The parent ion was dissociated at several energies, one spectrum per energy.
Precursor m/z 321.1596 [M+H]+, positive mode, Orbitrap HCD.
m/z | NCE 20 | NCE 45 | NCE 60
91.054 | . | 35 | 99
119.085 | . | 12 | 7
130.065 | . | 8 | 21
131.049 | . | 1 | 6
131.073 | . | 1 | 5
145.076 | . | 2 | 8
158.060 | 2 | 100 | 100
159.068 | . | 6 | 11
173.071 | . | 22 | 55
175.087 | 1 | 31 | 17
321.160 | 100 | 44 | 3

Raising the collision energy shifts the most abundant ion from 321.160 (C20H21N2O2+) to 158.060 (C10H8NO+).
For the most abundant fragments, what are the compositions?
175.087 C10H11N2O+; 173.071 C10H9N2O+; 159.068 C10H9NO+; 158.060 C10H8NO+; 130.065 C9H8N+; 119.085 C9H11+; 91.054 C7H7+
What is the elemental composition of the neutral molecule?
C20H20N2O2
Give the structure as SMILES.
CCC(C(=O)NCc1ccc(-c2ccoc2)nc1)c1ccccc1
